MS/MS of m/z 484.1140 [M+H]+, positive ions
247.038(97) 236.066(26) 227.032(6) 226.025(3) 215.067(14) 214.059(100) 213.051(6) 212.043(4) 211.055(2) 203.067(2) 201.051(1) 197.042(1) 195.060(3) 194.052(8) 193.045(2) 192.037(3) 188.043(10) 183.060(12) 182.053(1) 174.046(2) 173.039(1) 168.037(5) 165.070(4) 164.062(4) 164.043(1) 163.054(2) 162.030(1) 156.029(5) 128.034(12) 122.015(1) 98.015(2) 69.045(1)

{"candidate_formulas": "C24H19F2N3O4S (+0.6 ppm), C12H19F5N7O6P (+2.6 ppm), C22H22ClF3N3O2P (-4.8 ppm); 196 CHNOPSFCl formulas within 5 ppm", "formula": "C24H19F2N3O4S", "groups": "lactam, thioether, benzene ring, pyridine, morpholine, aryl fluoride", "smiles": "O=C1c2c(O)c(=O)ccn2N(C2c3ccccc3SCc3c2ccc(F)c3F)C2COCCN12", "name": "Baloxavir", "instrument": "Orbitrap ID-X, MSn scans merged into one pseudo-MS2", "collision_energy": "merged NCE 20/30/40/60"}
